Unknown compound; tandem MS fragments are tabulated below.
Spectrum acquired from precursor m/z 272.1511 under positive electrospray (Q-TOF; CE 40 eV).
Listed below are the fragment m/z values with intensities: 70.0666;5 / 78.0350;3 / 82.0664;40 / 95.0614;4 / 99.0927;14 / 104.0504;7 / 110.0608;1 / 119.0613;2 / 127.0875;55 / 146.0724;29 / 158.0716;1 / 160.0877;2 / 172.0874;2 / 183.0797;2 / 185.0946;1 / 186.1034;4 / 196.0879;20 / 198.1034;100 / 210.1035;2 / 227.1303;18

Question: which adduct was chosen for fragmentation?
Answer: [M+H]+
Question: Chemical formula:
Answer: C14H17N5O
Question: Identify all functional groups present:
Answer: amide; tertiary amine; benzene ring; pyrrolidine
Question: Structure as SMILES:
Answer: NC(=O)CN1CCCC1c1nc(-c2ccccc2)n[nH]1
